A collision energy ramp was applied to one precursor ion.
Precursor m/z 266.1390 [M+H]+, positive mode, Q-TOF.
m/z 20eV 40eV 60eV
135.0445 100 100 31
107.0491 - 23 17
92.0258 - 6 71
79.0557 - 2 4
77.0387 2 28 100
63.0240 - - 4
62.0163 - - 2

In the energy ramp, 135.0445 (C8H7O2+) starts as the base peak and 77.0387 (C6H5+) ends as it.
Fragments: 135.0445 C8H7O2+; 107.0491 C7H7O+; 92.0258 C6H4O+; 77.0387 C6H5+
Formula: C14H19NO4
Smiles: COc1ccc(C(=O)NC(C(=O)O)C(C)(C)C)cc1
